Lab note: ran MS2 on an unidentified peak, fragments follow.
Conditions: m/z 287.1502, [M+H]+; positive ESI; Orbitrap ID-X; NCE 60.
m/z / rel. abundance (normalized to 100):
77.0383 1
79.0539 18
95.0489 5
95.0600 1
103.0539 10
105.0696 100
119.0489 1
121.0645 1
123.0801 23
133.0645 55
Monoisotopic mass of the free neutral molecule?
286.1430
Parent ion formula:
C15H19N4O2+
Major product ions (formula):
133.0645 C9H9O+; 105.0696 C8H9+; 103.0539 C8H7+
m/z 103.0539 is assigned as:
C8H7+
Which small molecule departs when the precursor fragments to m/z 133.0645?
C6H10N4O
State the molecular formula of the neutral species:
C15H18N4O2
RDB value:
9
Anyone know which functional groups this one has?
amide; alcohol; benzene ring
Proposed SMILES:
n1(C2CN(C(=O)c3cc(C)ccc3C)C2)cc(CO)nn1
